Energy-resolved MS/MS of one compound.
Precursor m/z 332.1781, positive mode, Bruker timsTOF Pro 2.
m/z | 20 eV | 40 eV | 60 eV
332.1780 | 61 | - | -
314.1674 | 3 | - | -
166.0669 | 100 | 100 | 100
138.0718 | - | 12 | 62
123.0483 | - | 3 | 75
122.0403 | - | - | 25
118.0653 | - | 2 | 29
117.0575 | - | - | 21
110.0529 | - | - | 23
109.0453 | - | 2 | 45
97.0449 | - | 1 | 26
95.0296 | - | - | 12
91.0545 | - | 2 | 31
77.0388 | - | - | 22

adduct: [M+H]+
fragments: 166.0669 C9H9FNO+; 138.0718 C8H9FN+; 123.0483 C7H6FN+; 122.0403 C7H5FN+; 118.0653 C8H8N+; 117.0575 C8H7N+; 109.0453 C7H6F+; 97.0449 C6H6F+
formula: C18H22FN3O2
smiles: c1(N(C)C)ccc(C(=O)NCc2ncc(C)c(OC)c2C)cc1F
